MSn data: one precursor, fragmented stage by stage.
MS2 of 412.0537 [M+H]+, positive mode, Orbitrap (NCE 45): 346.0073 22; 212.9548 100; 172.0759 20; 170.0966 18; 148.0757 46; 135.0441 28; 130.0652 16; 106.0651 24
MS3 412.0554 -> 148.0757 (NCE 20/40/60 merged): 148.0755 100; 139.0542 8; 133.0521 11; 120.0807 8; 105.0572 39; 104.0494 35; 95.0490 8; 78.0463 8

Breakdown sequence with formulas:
C21H19BrNO3+ -(C12H9BrO2)-> C9H10NO+
FORMULA	C21H18BrNO3
CLASS	Quinolines and derivatives / Hydroquinolines
NAME	GPR30 Agonist, G-1
SMILES	CC(=O)c1ccc2c(c1)C1C=CCC1C(c1cc3c(cc1Br)OCO3)N2
